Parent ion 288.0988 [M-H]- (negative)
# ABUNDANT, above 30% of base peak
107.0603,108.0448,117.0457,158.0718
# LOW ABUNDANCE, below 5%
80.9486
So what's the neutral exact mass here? 289.1063
Formula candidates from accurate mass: C14H15N3O4 (-0.6 ppm), C11H16FN3O5 (-4.6 ppm), C8H20ClN3O6 (+7.0 ppm); 30 CHNOPSFCl formulas within 10 ppm
Suggest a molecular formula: C14H15N3O4
Total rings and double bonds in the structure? 9
Best-matching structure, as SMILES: CCOCC(=O)Nc1cccc(-n2ccc(C(=O)O)n2)c1
Instrument: Bruker timsTOF Pro 2
Collision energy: 60 eV
Collision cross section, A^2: 191.2
